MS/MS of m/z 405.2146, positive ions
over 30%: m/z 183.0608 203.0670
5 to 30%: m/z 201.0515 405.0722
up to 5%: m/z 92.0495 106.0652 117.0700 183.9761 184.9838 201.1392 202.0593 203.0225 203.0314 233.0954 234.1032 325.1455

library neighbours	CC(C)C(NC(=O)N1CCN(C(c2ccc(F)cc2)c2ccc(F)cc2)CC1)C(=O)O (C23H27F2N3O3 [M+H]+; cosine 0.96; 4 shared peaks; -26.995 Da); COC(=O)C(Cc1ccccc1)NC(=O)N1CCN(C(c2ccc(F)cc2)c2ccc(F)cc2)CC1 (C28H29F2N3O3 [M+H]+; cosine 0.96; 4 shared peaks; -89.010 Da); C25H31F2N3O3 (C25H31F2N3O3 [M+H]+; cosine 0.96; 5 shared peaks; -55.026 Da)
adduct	[M+H]+
formula	C26H26F2N2
name	flunarizine
smiles	Fc1ccc(C(c2ccc(F)cc2)N2CCN(CC=Cc3ccccc3)CC2)cc1
instrument	Orbitrap ID-X
collision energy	NCE 20/30/60 merged
